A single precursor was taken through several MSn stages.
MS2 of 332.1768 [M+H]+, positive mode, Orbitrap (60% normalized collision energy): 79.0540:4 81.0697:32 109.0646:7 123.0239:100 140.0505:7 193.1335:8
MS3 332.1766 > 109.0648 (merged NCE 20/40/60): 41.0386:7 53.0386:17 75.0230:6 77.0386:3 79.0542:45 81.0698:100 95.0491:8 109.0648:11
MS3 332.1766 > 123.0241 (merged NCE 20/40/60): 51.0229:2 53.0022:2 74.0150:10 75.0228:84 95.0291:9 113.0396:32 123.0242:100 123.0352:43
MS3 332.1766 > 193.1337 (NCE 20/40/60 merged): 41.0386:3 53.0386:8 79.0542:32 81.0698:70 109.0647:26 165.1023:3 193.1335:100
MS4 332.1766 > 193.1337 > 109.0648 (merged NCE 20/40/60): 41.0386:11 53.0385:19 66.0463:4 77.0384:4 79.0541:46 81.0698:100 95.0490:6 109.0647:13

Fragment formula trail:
C18H23FN3O2+ -(C11H14FN3O)-> C7H9O+
C18H23FN3O2+ -(C11H19N3O)-> C7H4FO+
C18H23FN3O2+ -(C7H6FNO)-> C11H17N2O+ -(C4H8N2)-> C7H9O+
Formula	C18H22FN3O2
Smiles	n1c(C(C)C)noc1C1(NC(=O)c2ccccc2F)CCCCC1
Name	2-FLUORO-N-{1-[3-(PROPAN-2-YL)-1,2,4-OXADIAZOL-5-YL]CYCLOHEXYL}BENZAMIDE
